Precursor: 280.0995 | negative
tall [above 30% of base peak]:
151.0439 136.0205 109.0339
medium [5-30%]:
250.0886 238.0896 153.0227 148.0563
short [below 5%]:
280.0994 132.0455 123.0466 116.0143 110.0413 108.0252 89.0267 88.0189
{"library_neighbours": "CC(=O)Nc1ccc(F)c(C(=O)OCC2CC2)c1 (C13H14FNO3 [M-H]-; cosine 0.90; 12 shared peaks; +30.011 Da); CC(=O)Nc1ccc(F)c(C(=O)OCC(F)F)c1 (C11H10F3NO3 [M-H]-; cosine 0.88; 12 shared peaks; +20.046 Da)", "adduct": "[M-H]-", "neutral_mass": "281.1063", "formula": "C14H16FNO4", "fragments": "250.0886 C13H13FNO3-; 238.0896 C12H13FNO3-; 151.0439 C8H6FNO-; 136.0205 C7H3FNO-; 109.0339 C6H4FN-", "neutral_losses": "CH2O (formaldehyde) to 250.0886; C2H2O (ketene) to 238.0896", "smiles": "CC(=O)Nc1ccc(F)c(C(=O)OCC2(C)COC2)c1", "name": "(3-methyloxetan-3-yl)methyl 5-acetamido-2-fluorobenzoate", "instrument": "Bruker timsTOF Pro 2", "collision_energy": "40 eV", "ccs": "167.8"}
